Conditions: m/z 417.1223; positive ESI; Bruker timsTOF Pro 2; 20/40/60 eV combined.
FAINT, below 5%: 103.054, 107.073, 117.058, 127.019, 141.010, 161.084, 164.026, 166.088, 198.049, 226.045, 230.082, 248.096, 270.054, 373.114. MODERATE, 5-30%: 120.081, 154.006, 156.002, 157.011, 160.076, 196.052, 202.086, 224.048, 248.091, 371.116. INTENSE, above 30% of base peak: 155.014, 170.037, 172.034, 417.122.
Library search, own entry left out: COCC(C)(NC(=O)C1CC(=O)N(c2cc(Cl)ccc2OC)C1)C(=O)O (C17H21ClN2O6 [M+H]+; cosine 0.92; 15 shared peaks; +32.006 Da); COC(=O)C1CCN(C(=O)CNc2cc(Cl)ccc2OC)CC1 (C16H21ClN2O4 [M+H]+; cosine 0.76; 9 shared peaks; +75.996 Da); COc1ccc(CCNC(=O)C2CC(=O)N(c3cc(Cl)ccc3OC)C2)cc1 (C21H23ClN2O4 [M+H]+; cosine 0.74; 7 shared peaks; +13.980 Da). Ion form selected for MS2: [M+H]+. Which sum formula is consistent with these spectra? C21H21ClN2O5. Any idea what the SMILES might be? COc1ccc(Cl)cc1N1CC(C(=O)NC(Cc2ccccc2)C(=O)O)CC1=O.
